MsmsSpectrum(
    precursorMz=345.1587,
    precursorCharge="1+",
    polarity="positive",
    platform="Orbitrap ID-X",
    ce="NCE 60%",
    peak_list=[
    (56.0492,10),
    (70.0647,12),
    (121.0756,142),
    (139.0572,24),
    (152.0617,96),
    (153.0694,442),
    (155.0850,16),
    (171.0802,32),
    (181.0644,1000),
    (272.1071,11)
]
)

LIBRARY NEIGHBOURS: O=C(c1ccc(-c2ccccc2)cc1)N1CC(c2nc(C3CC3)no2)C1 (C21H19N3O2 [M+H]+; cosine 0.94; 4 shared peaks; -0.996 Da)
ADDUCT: [M+H]+
NEUTRAL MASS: 344.1525
FORMULA: C22H20N2O2
FRAGMENTS: 181.0644 C13H9O+, 153.0694 C12H9+, 152.0617 C12H8+, 121.0756 C7H9N2+
RDBE: 14
SMILES: c1(-c2ccccc2)ccc(C(=O)Nc2ccc(N(C)C(C)=O)cc2)cc1
